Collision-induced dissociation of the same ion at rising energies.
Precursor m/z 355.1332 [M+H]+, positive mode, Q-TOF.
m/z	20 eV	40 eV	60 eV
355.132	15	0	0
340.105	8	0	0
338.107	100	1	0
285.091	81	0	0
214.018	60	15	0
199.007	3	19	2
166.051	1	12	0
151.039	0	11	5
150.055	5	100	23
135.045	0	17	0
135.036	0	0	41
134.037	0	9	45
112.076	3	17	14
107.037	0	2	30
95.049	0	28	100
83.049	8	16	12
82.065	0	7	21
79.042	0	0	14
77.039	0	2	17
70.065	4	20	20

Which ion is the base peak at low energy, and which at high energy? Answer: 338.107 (C16H20NO5S+) and 95.049 (C6H7O+), respectively.
Question: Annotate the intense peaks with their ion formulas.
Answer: 338.107 C16H20NO5S+, 285.091 C12H17N2O4S+, 214.018 C8H8NO4S+, 199.007 C8H7O4S+, 150.055 C8H8NO2+, 135.045 C8H7O2+, 135.036 C4H9NO2S+, 134.037 C8H6O2+
Question: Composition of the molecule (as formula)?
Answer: C16H22N2O5S
Question: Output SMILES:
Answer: COc1ccc(S(=O)(=O)N(CC2CCOC2)C2CC2)cc1C(N)=O
